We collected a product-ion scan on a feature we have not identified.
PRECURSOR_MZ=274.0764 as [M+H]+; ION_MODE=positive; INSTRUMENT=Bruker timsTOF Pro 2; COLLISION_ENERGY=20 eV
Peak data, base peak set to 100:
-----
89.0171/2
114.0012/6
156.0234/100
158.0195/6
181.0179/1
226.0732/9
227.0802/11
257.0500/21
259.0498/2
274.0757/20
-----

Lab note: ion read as [M+H]+, so M = 274.0764 - 1.0073 = 273.0691 Da.
Elemental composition C12H11N5OS (+2.5 ppm, RDBE 10), picked from 32 formulas within 10 ppm.
The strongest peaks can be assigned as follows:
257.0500 C12H9N4OS+, loss of ammonia (H3N)
227.0802 C11H9N5O+, loss of CH3S
226.0732 C11H8N5O+, loss of methanethiol (CH4S)
Q: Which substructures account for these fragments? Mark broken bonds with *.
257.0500 *c1[nH]nc(SC)c1-c1nc(-c2ccccc2)no1
227.0802 *c1n[nH]c(N)c1-c1nc(-c2ccccc2)no1
226.0732 *c1n[nH]c(N)c1-c1nc(-c2ccccc2)no1
Assigned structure CSc1n[nH]c(N)c1-c1nc(-c2ccccc2)no1; molecular formula C12H11N5OS.
